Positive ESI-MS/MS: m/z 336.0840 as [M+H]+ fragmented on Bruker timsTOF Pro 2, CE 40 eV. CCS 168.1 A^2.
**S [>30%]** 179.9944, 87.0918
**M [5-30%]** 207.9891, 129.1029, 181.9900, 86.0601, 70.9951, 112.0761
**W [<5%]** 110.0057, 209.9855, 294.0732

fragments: 207.9891 C9H6NOS2+; 179.9944 C8H6NS2+; 87.0918 C4H11N2+
formula: C15H17N3O2S2
rdbe: 9
smiles: CC(=O)N1CCN(C(=O)Cc2csc(-c3ccsc3)n2)CC1
name: 1-(4-acetylpiperazin-1-yl)-2-[2-(thiophen-3-yl)-1,3-thiazol-4-yl]ethan-1-one
